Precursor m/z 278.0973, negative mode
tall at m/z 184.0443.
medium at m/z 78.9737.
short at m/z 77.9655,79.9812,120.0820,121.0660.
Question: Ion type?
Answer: [M-H]-
Question: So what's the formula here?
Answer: C13H17N3O2S
Question: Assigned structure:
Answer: CCc1ccccc1S(=O)(=O)NC(C)c1cc[nH]n1
Question: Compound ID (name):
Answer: 2-ethyl-N-[1-(1H-pyrazol-3-yl)ethyl]benzene-1-sulfonamide
Question: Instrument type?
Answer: Bruker timsTOF Pro 2
Question: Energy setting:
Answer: 40 eV
Question: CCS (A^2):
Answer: 160.3
